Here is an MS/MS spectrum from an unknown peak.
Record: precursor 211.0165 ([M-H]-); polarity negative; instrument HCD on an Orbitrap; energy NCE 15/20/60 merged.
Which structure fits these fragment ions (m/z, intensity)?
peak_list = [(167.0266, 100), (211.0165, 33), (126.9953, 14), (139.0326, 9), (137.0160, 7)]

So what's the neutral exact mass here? 212.0240. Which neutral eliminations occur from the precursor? CO2 (carbon dioxide) to 167.0266. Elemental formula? C10H9ClO3. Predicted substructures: carboxylic acid; benzene ring; aryl chloride. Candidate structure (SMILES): O=C(O)CC1OCc2cc(Cl)ccc21.
